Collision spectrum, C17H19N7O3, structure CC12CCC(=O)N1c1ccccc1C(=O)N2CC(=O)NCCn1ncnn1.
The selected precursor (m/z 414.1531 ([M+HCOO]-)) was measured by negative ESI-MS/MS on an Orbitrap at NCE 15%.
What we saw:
strong (>30%): 69.0201 368.1477
medium (5-30%): 44.9977
